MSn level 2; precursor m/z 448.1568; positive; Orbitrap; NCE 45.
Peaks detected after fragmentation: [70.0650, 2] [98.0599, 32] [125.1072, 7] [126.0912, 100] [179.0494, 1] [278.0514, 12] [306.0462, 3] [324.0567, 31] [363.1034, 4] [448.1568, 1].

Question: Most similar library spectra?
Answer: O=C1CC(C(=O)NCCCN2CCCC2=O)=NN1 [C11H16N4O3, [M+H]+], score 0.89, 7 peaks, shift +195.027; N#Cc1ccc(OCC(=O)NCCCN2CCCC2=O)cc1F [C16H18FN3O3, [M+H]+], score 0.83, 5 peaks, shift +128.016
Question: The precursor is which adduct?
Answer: [M+H]+
Question: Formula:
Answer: C21H26ClN5O2S
Question: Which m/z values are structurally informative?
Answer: 70.0650 = pyrrolinium (proline/pyrrolidine immonium)
Question: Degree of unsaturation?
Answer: 11
Question: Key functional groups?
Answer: amide, lactam, aniline nitrogen, benzene ring, piperazine, thiazole, aryl chloride
Question: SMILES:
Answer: O=C(NCCCN1CCCC1=O)c1csc(N2CCN(c3ccc(Cl)cc3)CC2)n1
